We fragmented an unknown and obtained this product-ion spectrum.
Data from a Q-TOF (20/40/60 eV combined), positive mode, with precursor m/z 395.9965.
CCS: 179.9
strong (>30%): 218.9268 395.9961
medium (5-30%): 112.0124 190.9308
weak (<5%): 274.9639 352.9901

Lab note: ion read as [M+H]+, so M = 395.9965 - 1.0073 = 394.9892 Da.
Elemental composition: C16H9BrF3N3O, +2.8 ppm, RDBE 12.
Explained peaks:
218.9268 C7H2BrF2O+, loss of C9H8FN3
190.9308 C6H2BrF2+, loss of C10H8FN3O
Cleavage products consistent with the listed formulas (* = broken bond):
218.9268 *C(=O)c1cc(F)c(F)cc1Br
190.9308 *c1cc(F)c(F)cc1Br
On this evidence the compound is 2-bromo-4,5-difluoro-N-[1-(2-fluorophenyl)-1H-pyrazol-4-yl]benzamide (C16H9BrF3N3O), SMILES Fc1cc(Br)c(C(=O)Nc2cnn(-c3ccccc3F)c2)cc1F.
